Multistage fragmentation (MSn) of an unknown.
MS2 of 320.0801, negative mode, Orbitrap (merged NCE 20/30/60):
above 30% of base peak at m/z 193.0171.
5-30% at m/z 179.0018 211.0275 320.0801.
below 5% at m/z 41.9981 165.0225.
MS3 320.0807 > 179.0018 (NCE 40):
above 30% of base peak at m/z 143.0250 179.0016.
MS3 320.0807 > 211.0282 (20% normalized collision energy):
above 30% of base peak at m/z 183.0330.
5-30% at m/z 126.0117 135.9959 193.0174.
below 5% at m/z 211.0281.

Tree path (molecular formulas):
C15H15ClN3O3- -(C7H11NO2)-> C8H4ClN2O-
Adduct	[M-H]-
Formula	C15H16ClN3O3
Smiles	n1cn(CC(=O)NCC2CCCO2)c(=O)c2ccc(Cl)cc12
